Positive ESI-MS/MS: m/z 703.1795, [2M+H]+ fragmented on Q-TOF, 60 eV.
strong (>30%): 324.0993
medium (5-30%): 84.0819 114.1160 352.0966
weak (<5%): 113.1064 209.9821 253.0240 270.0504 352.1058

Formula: C13H16F3N3O3S
Precursor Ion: C26H33F6N6O6S2+
Smiles: CC(C)C1C(=O)NCCN1S(=O)(=O)c1ccc(C(F)(F)F)nc1
